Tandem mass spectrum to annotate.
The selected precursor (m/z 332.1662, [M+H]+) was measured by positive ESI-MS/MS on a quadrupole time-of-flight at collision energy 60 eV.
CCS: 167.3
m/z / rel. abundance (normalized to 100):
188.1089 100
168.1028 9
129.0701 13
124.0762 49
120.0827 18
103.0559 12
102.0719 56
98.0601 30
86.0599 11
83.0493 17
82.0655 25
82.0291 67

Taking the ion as [M+H]+, the neutral mass is 332.1662 - 1.0073 = 331.1589 Da.
Mass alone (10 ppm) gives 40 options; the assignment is C19H22FNO3, error +1.7 ppm, RDBE 9.
Interpreting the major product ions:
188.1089 C9H15FNO2+, loss of C10H8O
124.0762 C7H10NO+, loss of C12H13FO2
102.0719 C5H9FN+, loss of C14H14O3
98.0601 C5H8NO+, loss of C14H15FO2
82.0291 C4H4NO+, loss of C15H19FO2
Parts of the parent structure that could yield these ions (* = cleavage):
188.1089 *CCCC(=O)N1CC(F)CC1CO
102.0719 *CC1CC(F)CN1*
98.0601 *C1CC(CO)N(*)C1
Result: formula C19H22FNO3, SMILES C(CCC(=O)N1CC(F)CC1CO)Oc1cccc2ccccc12
Record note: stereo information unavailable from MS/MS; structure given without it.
